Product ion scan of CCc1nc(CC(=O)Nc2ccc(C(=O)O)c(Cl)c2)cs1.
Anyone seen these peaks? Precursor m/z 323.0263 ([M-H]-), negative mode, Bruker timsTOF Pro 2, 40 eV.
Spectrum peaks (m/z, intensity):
[126.0112, 1.00]
[117.0211, 0.34]
[170.0016, 0.21]
[70.9956, 0.15]
[134.0263, 0.12]
[116.0144, 0.11]
[151.9913, 0.09]
[90.0346, 0.05]
[195.9778, 0.04]
[118.0284, 0.03]
[188.0147, 0.03]
Collision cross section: 258.0
